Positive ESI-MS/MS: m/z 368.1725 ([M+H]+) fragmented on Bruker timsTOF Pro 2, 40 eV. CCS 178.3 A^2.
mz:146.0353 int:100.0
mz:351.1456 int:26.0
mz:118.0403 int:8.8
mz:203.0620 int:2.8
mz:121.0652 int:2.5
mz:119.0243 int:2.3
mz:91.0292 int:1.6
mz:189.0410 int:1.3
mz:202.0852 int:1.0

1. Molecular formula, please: C19H21N5O3
2. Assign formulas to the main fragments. 351.1456 C19H19N4O3+, 146.0353 C7H4N3O+, 118.0403 C6H4N3+
3. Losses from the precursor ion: H3N (ammonia) to 351.1456
4. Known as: N7-[3-(4-methoxyphenyl)-2-methylpropyl]pyrazolo[1,5-a]pyrimidine-3,7-dicarboxamide
5. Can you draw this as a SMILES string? COc1ccc(CC(C)CNC(=O)c2ccnc3c(C(N)=O)cnn23)cc1
